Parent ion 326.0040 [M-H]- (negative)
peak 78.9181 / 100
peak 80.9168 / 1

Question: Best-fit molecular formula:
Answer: C13H14BrNO4
Question: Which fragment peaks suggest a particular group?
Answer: 78.9181 = bromide
Question: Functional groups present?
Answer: carboxylic acid; amide; methoxy; benzene ring; aryl bromide
Question: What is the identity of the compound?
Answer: 2-[1-(2-bromo-5-methoxyphenyl)-N-cyclopropylformamido]acetic acid
Question: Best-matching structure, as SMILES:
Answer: COc1ccc(Br)c(C(=O)N(CC(=O)O)C2CC2)c1
Question: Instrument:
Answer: Bruker timsTOF Pro 2
Question: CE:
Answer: 60 eV
Question: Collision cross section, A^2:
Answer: 162.2
